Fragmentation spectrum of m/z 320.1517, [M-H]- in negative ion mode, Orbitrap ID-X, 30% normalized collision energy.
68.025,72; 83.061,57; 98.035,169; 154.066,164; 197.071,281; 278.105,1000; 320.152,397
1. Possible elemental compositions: C18H19N5O (+0.1 ppm), C15H28FNOS2 (-2.0 ppm), C7H22ClF2N9O (-4.4 ppm); 13 CHNOPSFCl formulas within 5 ppm
2. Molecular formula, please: C18H19N5O
3. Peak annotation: 278.105 C15H12N5O-, 197.071 C12H9N2O-, 154.066 C11H8N-, 68.025 C2H2N3-
4. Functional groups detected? amide, benzene ring, pyridine
5. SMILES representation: N(Cc1ncnn1C(C)C)C(=O)c1cncc(-c2ccccc2)c1
